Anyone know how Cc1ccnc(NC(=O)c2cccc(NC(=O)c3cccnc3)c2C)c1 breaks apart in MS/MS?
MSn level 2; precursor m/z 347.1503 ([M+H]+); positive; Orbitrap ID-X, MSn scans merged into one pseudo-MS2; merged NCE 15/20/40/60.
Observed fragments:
```
mz=51.0229 int=4
mz=65.0384 int=4
mz=78.0337 int=11
mz=79.0540 int=6
mz=92.0493 int=3
mz=104.0492 int=3
mz=106.0285 int=39
mz=107.0489 int=6
mz=110.0598 int=17
mz=160.0390 int=8
mz=211.0864 int=18
mz=220.0868 int=3
mz=221.0708 int=3
mz=239.0814 int=31
mz=329.1393 int=13
mz=347.1497 int=100
```
